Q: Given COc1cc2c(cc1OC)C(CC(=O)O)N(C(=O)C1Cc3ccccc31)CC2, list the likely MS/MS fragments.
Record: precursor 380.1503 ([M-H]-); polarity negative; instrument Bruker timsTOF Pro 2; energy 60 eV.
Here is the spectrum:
mz 119.050 intensity 3 [C8H7O-]
mz 144.046 intensity 7 [C9H6NO-]
mz 146.038 intensity 12 [C9H6O2-]
mz 146.061 intensity 3 [C9H8NO-]
mz 147.045 intensity 100 [C9H7O2-]
mz 161.047 intensity 3
mz 162.069 intensity 17 [C10H10O2-]
CCS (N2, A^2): 198.4
